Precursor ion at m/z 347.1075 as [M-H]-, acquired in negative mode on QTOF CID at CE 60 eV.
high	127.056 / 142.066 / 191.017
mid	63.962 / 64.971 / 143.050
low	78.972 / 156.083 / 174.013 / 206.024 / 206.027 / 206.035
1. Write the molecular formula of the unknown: C17H20N2O4S
2. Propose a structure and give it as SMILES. O=C(O)CCN1CCN(S(=O)(=O)c2ccc3ccccc3c2)CC1
3. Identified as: 3-[4-(naphthalene-2-sulfonyl)piperazin-1-yl]propanoic acid
